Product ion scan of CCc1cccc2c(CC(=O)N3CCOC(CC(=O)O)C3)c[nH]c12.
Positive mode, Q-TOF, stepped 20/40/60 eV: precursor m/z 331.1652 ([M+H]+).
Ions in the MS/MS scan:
dominant: 158.0972 [C11H12N+]
intermediate: 143.0735 [C10H9N+]; 146.0818 [C6H12NO3+]; 331.1662 [C18H23N2O4+]
minor: 86.0611 [C4H8NO+]; 128.0717 [C6H10NO2+]; 130.0664 [C9H8N+]; 142.0660 [C10H8N+]
Ion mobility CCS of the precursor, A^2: 183.1
